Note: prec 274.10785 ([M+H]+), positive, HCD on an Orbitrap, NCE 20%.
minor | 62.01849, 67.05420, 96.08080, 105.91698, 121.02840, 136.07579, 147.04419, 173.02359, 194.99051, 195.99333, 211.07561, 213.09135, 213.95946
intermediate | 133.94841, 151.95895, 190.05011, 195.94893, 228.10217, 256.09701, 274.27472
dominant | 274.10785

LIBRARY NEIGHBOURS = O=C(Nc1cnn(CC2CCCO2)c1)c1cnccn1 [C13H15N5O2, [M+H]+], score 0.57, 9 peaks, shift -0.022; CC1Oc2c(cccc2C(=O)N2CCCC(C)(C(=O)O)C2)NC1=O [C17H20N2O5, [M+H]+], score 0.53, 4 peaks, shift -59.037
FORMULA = C15H15NO4
GROUPS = amide, alcohol, benzene ring
SMILES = OC1(CNC(=O)c2cc(=O)c3ccccc3o2)CCC1
